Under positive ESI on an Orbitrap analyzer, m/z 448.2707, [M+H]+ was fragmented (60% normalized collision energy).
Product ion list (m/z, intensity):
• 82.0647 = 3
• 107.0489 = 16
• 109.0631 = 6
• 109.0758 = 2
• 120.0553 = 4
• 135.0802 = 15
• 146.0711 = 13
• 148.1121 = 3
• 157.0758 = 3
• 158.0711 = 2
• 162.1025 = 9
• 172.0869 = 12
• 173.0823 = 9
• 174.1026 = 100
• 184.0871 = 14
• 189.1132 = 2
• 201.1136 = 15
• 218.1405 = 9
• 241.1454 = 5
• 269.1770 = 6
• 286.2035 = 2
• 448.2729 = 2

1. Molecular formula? C26H33N5O2
2. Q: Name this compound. 1-[3'-(CYCLOPENTYLAMINO)-1'H-SPIRO[PIPERIDINE-4,2'-PYRIDO[2,3-B]PYRAZIN]-1-YL]-2-(4-ETHOXYPHENYL)ETHAN-1-ONE
3. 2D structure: CCOc1ccc(CC(=O)N2CCC3(CC2)Nc2cccnc2N=C3NC2CCCC2)cc1
